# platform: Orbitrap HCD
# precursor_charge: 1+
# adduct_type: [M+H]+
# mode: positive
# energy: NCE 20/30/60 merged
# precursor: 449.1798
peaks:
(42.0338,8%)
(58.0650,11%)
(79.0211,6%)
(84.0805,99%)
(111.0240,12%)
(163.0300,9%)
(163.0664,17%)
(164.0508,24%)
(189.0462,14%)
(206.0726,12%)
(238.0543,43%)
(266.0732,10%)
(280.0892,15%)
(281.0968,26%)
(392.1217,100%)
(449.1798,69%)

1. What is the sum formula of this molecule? C25H22F2N4O2
2. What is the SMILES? CN1CCN(c2nc3c(F)cccc3c(=O)n2-c2ccc(Oc3ccc(F)cc3)cc2)CC1
